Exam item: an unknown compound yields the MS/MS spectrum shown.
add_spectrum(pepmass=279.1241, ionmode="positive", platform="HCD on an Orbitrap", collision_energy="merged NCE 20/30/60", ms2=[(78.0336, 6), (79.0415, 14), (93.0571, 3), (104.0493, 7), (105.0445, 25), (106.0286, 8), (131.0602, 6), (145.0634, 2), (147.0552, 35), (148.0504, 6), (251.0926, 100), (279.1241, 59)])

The [M+H]+ assignment implies a neutral mass of 279.1241 - 1.0073 = 278.1168 Da.
10 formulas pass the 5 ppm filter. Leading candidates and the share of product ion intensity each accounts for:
C16H14N4O +0.2 ppm, 100%
C8H15F5N4O +0.8 ppm, 56%
C8H16ClFN8 -0.8 ppm, 59%
C13H15FN4O2 -3.9 ppm, 53%
The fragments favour C16H14N4O (+0.2 ppm; RDBE 12).
Here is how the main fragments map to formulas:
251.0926 C14H11N4O+, loss of ethylene (C2H4)
106.0286 C6H4NO+, loss of C10H11N3
105.0445 C6H5N2+, loss of C10H10N2O
104.0493 C7H6N+, loss of C9H9N3O
79.0415 C5H5N+, loss of C11H10N3O
These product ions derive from c1cc(-c2nc(C3(c4ccncc4)CCC3)no2)ccn1, molecular formula C16H14N4O.
